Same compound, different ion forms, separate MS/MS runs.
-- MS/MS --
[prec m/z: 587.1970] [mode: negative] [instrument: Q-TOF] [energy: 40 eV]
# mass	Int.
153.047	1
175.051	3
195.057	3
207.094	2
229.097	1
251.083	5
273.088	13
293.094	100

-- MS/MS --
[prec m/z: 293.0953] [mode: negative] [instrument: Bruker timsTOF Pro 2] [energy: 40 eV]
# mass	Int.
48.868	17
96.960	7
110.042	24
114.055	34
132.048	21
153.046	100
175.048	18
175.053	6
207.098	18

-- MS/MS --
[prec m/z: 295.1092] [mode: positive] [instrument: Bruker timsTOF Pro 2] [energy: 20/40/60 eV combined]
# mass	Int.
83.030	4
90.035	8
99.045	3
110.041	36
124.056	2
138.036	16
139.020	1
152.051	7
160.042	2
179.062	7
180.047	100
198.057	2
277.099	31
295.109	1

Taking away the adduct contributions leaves 294.1021 from 587.1970 as [2M-H]-, 294.1026 from 293.0953 as [M-H]-, 294.1019 from 295.1092 as [M+H]+.
What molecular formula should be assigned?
C14H15FN2O4
Formula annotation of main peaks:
from the [M+H]+ precursor, 277.099 C14H14FN2O3+, 180.047 C9H7FNO2+, 179.062 C9H8FN2O+, 138.036 C7H5FNO+, 110.041 C6H5FN+
Connectivity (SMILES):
CC(=O)Nc1cc(C(=O)NCC2(C(=O)O)CC2)ccc1F
